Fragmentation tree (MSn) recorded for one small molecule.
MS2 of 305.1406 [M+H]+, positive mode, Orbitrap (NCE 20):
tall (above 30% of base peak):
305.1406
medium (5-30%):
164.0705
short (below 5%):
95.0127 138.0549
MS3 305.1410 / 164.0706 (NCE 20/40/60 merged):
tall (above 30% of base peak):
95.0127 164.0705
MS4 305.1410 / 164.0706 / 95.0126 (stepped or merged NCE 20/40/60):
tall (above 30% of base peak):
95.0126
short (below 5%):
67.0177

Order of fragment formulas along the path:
C15H18FN4O2+, minus C6H8FN3 gives C9H10NO2+, minus C4H7N gives C5H3O2+
FORMULA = C15H17FN4O2
SMILES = CCc1ncnc(N2CCN(C(=O)c3ccco3)CC2)c1F
